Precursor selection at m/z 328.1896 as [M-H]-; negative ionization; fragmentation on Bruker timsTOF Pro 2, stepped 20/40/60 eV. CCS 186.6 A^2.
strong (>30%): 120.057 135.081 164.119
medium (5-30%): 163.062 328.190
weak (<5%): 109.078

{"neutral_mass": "329.1964", "fragments": "164.119 C9H14N3-; 163.062 C7H7N4O-; 120.057 C6H6N3-", "formula": "C16H23N7O", "name": "3-[(4-cyclopropyl-4H-1,2,4-triazol-3-yl)methyl]-1-[6-(diethylamino)pyridin-3-yl]urea", "smiles": "CCN(CC)c1ccc(NC(=O)NCc2nncn2C2CC2)cn1"}
